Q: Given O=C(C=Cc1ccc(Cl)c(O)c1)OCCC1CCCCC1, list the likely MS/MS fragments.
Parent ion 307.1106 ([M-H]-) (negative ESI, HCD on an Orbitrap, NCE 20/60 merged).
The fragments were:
117.034 3
153.010 4
178.989 3
197.000 12
307.111 100
